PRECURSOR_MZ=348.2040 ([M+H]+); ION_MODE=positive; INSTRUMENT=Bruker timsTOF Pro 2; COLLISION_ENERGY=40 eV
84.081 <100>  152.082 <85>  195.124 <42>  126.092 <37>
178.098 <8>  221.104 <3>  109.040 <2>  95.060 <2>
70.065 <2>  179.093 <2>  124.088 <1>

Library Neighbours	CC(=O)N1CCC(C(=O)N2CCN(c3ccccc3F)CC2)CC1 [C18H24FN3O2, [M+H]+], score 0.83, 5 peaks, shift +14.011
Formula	C17H25N5O3
Precursor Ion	C17H26N5O3+
Fragments	221.104 C10H13N4O2+, 195.124 C9H15N4O+, 178.098 C9H12N3O+, 152.082 C7H10N3O+, 126.092 C7H12NO+, 84.081 C5H10N+
Name	N-{2-cyclopropyl-1-[4-(4-methoxypyrimidin-2-yl)piperazin-1-yl]-1-oxopropan-2-yl}acetamide
Smiles	COc1ccnc(N2CCN(C(=O)C(C)(NC(C)=O)C3CC3)CC2)n1
